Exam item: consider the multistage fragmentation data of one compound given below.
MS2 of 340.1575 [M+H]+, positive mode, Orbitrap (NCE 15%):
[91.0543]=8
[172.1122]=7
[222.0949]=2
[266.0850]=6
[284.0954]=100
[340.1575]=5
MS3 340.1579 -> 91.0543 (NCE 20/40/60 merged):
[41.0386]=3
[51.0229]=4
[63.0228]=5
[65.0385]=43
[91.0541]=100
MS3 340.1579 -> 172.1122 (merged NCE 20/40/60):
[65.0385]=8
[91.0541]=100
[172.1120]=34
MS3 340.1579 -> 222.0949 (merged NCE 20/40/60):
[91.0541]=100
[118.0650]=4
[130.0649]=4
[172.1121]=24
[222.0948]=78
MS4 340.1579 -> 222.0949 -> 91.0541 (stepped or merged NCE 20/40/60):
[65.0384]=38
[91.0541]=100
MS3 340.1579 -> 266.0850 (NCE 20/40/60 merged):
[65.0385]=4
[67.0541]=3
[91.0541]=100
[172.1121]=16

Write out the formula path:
C17H26NO4S+ -(C10H19NO4S)-> C7H7+
C17H26NO4S+ -(C5H10O3)-> C12H16NOS+ -(C5H9NOS)-> C7H7+
C17H26NO4S+ -(C4H10O)-> C13H16NO3S+
Q: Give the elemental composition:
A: C17H25NO4S
Q: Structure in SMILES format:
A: CC(C)COC(=O)N1CCC(S(=O)(=O)Cc2ccccc2)CC1
Q: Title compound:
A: isobutyl 4-(benzylsulfonyl)piperidine-1-carboxylate
